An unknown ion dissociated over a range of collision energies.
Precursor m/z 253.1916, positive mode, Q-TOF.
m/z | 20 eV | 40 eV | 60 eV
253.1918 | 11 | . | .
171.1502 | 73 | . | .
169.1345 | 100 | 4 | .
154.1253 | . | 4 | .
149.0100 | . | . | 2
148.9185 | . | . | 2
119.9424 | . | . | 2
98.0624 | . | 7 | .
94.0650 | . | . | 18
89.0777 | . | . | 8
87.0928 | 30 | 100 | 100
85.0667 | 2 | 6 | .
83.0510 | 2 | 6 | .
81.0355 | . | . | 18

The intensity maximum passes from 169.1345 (C9H17N2O+) at low energy to 87.0928 (C4H11N2+) at high energy.
Which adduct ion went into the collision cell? [M+H]+. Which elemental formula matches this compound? C14H24N2O2. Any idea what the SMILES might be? CC(C)CC(=O)N1CCN(C(=O)C2CCC2)CC1.
